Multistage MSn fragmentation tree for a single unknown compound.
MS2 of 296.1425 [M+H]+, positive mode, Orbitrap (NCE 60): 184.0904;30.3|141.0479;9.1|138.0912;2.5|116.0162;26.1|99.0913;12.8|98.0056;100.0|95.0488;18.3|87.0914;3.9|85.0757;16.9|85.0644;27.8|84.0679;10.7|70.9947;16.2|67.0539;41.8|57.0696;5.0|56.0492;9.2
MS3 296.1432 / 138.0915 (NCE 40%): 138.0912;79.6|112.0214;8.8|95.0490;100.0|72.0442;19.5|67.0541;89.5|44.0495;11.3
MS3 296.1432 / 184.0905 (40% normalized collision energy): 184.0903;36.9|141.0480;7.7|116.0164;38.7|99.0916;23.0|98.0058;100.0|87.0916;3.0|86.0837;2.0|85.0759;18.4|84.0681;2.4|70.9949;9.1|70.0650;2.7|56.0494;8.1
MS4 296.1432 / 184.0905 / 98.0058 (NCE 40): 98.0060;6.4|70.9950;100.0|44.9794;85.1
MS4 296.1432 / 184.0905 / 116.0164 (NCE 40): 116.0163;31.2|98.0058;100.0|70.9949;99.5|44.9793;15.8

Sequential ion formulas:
C14H22N3O2S+, minus C6H10N2OS gives C8H12NO+
C14H22N3O2S+, minus C6H8O2 gives C8H14N3S+, minus C4H10N2 gives C4H4NS+
1. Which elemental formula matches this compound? C14H21N3O2S
2. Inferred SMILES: O=C(N1CCN(Cc2cscn2)CC1)C1(O)CCCC1
